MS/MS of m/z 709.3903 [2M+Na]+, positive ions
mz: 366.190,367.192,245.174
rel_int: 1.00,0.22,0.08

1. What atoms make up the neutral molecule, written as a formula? C18H25N5O2
2. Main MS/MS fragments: 366.190 C18H25N5NaO2+, 245.174 C12H22N4Na+
3. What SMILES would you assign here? CC(C)n1ccnc1CN1CCCN(C(=O)c2cccnc2O)CC1
4. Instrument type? Bruker timsTOF Pro 2
5. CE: 20/40/60 eV combined
6. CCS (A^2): 267.1
